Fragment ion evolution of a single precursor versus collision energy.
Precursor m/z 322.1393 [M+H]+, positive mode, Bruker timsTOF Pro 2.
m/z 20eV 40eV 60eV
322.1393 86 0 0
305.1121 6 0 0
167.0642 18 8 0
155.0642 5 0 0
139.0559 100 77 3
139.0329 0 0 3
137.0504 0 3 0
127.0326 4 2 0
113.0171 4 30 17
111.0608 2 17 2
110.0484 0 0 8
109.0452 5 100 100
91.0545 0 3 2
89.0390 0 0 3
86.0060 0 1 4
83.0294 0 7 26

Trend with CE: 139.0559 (C8H8FO+) dominant early, 109.0452 (C7H6F+) dominant late.
fragments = 167.0642 C8H11N2S+; 139.0559 C8H8FO+; 113.0171 C4H5N2S+; 111.0608 C7H8F+; 109.0452 C7H6F+; 83.0294 C5H4F+
formula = C16H20FN3OS
smiles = c1(OC)ccc(F)cc1CNC1CCN(c2nccs2)CC1
